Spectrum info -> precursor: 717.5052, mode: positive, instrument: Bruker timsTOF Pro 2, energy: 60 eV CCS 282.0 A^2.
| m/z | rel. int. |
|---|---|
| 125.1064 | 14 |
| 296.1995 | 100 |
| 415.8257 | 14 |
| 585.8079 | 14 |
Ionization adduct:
[2M+Na]+
State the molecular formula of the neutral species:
C20H33N3O2
Formula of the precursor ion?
C40H66N6NaO4+
Key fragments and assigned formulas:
296.1995 C18H27NNaO+, 125.1064 C7H13N2+
Which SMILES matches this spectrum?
CC1CN(Cc2ccccc2CNC(=O)C(N)C(C)(C)C)CC(C)O1
